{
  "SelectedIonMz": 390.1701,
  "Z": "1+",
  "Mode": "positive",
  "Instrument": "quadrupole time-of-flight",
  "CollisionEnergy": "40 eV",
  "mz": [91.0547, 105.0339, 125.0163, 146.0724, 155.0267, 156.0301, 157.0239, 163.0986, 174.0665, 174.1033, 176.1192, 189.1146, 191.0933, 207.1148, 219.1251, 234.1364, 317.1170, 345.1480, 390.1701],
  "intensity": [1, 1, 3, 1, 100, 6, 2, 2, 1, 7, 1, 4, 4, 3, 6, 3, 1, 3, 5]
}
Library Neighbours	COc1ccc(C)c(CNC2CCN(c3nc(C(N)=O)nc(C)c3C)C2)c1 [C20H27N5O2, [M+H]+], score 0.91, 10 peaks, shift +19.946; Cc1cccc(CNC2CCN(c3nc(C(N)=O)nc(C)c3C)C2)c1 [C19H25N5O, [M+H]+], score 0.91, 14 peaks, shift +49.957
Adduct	[M+H]+
Formula	C19H24ClN5O2
Fragments	191.0933 C9H11N4O+; 174.1033 C10H12N3+; 155.0267 C8H8ClO+; 125.0163 C7H6Cl+
Diagnostic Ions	125.0163 = chlorobenzyl
Groups	amide, methoxy, secondary amine, benzene ring, pyrrolidine, pyrimidine, aryl chloride
Smiles	COc1cc(CNC2CCN(c3nc(C(N)=O)nc(C)c3C)C2)ccc1Cl
